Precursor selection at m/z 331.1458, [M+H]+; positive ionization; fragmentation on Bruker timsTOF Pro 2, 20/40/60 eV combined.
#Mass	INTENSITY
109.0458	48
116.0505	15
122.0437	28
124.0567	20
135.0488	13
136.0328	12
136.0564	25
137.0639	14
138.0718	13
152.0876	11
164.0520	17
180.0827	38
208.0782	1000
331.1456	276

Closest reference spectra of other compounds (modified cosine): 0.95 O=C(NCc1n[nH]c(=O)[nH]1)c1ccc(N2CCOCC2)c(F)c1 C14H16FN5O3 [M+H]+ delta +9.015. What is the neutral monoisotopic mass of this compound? 330.1380. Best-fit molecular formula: C18H19FN2O3. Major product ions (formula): 208.0782 C11H11FNO2+; 180.0827 C10H11FNO+; 109.0458 C7H6F+. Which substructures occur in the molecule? amide, phenol, aniline nitrogen, benzene ring, morpholine, aryl fluoride. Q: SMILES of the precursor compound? c1cc(C(=O)Nc2cc(C)ccc2O)cc(F)c1N1CCOCC1.
